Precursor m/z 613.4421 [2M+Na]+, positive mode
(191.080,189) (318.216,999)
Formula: C16H29N3O2. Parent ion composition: C32H58N6NaO4+. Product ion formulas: 318.216 C16H29N3NaO2+, 191.080 C8H12N2NaO2+. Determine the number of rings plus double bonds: 4. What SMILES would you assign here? CC1CCC(N(C)C(=O)NCC(=O)N2CCCCC2)CC1. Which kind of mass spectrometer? Bruker timsTOF Pro 2. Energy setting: 20/40/60 eV combined. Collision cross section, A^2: 255.7.
